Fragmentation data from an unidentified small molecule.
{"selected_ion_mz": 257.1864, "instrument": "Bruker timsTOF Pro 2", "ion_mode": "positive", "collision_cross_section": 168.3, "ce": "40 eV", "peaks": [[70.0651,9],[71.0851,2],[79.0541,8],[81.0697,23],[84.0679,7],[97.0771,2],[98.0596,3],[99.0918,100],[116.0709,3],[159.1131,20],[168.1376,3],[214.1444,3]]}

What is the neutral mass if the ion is [M+H]+? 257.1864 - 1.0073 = 256.1791 Da.
A 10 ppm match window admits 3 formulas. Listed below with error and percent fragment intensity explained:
C13H24N2O3 +1.7 ppm, 91%
C11H21FN6 -8.0 ppm, 78%
C13H24F4 -8.9 ppm, 0%
C11H21FN6 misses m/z 159.1131; C13H24N2O3 gets it as C7H15N2O2+.
C13H24N2O3 explains the most fragment signal, so it is taken as the formula (+1.7 ppm, 3 rings plus double bonds).
With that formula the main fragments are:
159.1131 C7H15N2O2+, loss of C6H10O
99.0918 C5H11N2+, loss of C8H14O3
81.0697 C6H9+, loss of C7H16N2O3
79.0541 C6H7+, loss of C7H18N2O3
70.0651 C4H8N+, loss of C9H17NO3
Cleaved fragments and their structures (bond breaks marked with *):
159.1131 *N1CCN(CCC(=O)O)CC1
99.0918 *CN1CCN(*)CC1
Name: 3-[4-(4-methylpentanoyl)piperazin-1-yl]propanoic acid; Formula: C13H24N2O3; SMILES: CC(C)CCC(=O)N1CCN(CCC(=O)O)CC1
